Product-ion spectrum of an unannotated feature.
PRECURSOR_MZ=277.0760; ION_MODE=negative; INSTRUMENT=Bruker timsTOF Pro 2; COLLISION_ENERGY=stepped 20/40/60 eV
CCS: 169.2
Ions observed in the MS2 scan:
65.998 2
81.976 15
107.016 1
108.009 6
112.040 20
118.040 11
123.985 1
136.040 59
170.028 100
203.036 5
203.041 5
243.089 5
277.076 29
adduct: [M-H]-
formula: C12H14N4O2S
smiles: CCOC(=O)c1nc(CNc2cnccn2)sc1C
